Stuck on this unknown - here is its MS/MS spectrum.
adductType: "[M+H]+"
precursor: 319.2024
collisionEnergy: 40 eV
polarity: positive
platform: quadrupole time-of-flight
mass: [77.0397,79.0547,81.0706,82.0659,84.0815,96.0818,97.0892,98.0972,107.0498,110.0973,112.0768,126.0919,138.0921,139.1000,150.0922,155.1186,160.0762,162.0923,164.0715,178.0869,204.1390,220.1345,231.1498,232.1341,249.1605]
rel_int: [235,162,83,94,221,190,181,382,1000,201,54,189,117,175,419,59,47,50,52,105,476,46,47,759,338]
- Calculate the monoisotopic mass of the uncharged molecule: 318.1943
- Parent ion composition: C18H27N2O3+
- What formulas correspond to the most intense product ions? 249.1605 C14H21N2O2+; 232.1341 C14H18NO2+; 204.1390 C13H18NO+; 150.0922 C9H12NO+; 107.0498 C7H7O+; 98.0972 C6H12N+; 84.0815 C5H10N+; 77.0397 C6H5+
- Fragment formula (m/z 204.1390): C13H18NO+
- Identify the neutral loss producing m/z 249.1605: C4H6O
- Class-specific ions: 84.0815 = tetrahydropyridinium (piperidine type), 77.0397 = phenyl
- Give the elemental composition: C18H26N2O3
- Annotated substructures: amide; benzene ring; piperidine
- Can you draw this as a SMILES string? CCCC(=O)NCC1CCCN(C(=O)COc2ccccc2)C1
